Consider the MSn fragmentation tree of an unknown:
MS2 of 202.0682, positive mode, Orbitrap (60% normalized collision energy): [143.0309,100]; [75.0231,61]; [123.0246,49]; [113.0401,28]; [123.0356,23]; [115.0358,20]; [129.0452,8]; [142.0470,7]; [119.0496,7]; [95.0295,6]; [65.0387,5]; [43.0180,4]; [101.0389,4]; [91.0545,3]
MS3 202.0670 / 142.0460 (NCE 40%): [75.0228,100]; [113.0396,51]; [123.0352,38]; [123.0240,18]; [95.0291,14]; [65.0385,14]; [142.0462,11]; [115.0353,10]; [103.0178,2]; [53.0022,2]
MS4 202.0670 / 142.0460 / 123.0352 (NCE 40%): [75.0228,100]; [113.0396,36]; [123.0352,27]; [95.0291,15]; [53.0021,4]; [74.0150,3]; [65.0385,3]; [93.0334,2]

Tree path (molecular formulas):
C9H10F2NO2+, minus C2H4O2 gives C7H6F2N+
Adduct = [M+H]+
Formula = C9H9F2NO2
Smiles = NC(CC(=O)O)c1c(F)cccc1F
Name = (3R)-3-amino-3-(2,6-difluorophenyl)propanoic acid
